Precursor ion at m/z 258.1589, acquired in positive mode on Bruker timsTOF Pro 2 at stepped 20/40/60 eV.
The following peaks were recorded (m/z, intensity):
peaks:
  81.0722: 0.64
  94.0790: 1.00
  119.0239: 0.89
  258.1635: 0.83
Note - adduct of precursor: [M+H-CH3OH]+
Formula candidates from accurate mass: C16H23N3O2 (-4.1 ppm), C12H19N9 (+5.2 ppm), C9H23N9S (-6.5 ppm); 10 CHNOPSFCl formulas within 10 ppm
Which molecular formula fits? C16H23N3O2
Fragment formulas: 119.0239 C6H3N2O+; 94.0790 C7H10+
Which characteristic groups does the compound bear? amide; methoxy; nitrile
Candidate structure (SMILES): CCC1(CC)C(NC(=O)c2c[nH]c(C#N)c2)C(C)C1OC
Exam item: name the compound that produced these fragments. 5-cyano-N-(2,2-diethyl-3-methoxy-4-methylcyclobutyl)-1H-pyrrole-3-carboxamide
